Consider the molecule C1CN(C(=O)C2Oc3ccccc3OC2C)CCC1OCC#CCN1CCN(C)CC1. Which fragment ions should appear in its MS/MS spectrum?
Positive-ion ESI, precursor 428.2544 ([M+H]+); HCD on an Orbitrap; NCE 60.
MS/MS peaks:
**large [over 30%]** 58.0648 [C3H8N+], 70.0647 [C4H8N+], 84.0804 [C5H10N+], 113.1068 [C6H13N2+], 149.0592 [C9H9O2+], 161.0706
**medium [5 to 30%]** 97.0757 [C5H9N2+], 98.0835 [C5H10N2+], 99.0910 [C5H11N2+], 100.0989 [C5H12N2+], 108.0809 [C7H10N+], 133.0756 [C8H9N2+], 149.0712 [C8H9N2O+], 189.0655, 237.0799
